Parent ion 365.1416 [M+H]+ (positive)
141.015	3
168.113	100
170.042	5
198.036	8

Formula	C17H18F2N4O3
Fragments	198.036 C9H6F2NO2+; 170.042 C8H6F2NO+; 168.113 C8H14N3O+; 141.015 C7H3F2O+
Smiles	Cc1noc(C2CCCN(C(=O)CNC(=O)c3ccc(F)c(F)c3)C2)n1
Instrument	Orbitrap ID-X
Collision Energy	NCE 20
